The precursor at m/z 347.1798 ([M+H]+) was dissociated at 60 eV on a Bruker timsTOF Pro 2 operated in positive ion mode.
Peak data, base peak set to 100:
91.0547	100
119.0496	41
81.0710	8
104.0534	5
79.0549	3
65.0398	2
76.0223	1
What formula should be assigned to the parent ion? C19H27N2O2S+. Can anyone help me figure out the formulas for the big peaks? 119.0496 C8H7O+; 91.0547 C7H7+; 81.0710 C6H9+. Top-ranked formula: C19H26N2O2S. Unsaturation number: 8. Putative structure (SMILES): Cc1cccc(C(=O)NC2CCC(C(=O)N3CCSCC3)CC2)c1. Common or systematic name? 3-methyl-N-[4-(thiomorpholine-4-carbonyl)cyclohexyl]benzamide.
